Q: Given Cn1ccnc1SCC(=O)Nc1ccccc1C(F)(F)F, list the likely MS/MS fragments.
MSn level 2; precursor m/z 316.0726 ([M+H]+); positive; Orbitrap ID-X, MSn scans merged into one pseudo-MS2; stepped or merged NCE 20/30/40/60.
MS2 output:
    [42.034,10] "C2H4N+"
    [44.979,7] "CHS+"
    [55.042,3]
    [69.045,5] "C3H5N2+"
    [71.990,53] "C2H2NS+"
    [81.045,4] "C4H5N2+"
    [82.052,20] "C4H6N2+"
    [83.060,20] "C4H7N2+"
    [93.045,3]
    [95.060,18]
    [113.017,33] "C4H5N2S+"
    [114.025,6] "C4H6N2S+"
    [127.032,63] "C5H7N2S+"
    [155.027,100] "C6H7N2OS+"
    [171.055,3]
    [215.027,3] "C11H7N2OS+"
    [256.054,49] "C13H10N3OS+"
    [276.060,7] "C13H11FN3OS+"
    [298.062,5] "C13H11F3N3S+"
    [316.073,41] "C13H13F3N3OS+"
